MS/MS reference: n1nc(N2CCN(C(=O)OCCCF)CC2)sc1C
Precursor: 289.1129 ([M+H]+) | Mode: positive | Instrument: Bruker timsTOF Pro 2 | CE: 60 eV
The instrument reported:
Intense: 99.0018, 142.0439 [C5H8N3S+] | Moderate: 70.0656 [C4H8N+], 71.9910, 74.0068, 83.0611 [C4H7N2+], 86.0070, 101.0176, 116.0280 [C3H6N3S+], 128.0282 [C4H6N3S+], 129.0483, 185.0869
